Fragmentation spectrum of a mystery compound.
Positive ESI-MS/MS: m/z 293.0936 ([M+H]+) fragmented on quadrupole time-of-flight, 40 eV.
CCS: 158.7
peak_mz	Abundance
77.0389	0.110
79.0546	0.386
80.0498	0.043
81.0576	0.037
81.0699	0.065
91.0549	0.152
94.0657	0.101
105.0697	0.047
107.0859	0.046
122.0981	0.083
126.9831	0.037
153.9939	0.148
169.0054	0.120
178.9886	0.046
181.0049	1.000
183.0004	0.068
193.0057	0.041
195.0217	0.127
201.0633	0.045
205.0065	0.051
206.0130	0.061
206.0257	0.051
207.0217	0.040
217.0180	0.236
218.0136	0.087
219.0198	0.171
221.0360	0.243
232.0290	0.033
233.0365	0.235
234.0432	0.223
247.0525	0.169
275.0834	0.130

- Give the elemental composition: C12H15F3N2OS
- Structure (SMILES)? OC1(C2CC2)CCCN(c2ncc(C(F)(F)F)s2)C1
